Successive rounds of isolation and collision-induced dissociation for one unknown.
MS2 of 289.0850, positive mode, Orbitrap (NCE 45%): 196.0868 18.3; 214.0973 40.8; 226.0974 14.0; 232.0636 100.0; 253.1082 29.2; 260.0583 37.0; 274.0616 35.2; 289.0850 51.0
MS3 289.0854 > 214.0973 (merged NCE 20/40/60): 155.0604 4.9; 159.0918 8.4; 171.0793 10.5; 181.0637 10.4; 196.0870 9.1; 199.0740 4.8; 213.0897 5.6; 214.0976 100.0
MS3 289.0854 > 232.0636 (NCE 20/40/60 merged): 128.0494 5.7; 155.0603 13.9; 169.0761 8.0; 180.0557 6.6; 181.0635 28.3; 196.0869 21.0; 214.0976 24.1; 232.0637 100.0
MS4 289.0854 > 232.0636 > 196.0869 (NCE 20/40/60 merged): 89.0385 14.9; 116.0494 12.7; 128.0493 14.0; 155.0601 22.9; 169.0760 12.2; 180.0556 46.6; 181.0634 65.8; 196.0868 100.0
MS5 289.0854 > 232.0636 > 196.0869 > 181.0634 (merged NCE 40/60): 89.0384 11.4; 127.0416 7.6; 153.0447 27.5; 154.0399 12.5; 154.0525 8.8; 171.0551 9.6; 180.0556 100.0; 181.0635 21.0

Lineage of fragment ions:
C14H14ClN4O+ -(C2H3NO)-> C12H11ClN3+ -(ClH)-> C12H10N3+ -(CH3)-> C11H7N3+
Which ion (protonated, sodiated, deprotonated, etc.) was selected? [M+H]+
Best-fit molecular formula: C14H13ClN4O
Propose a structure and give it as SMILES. Cc1ccc2c(c1)C(=O)N(C)c1cnc(Cl)nc1N2C
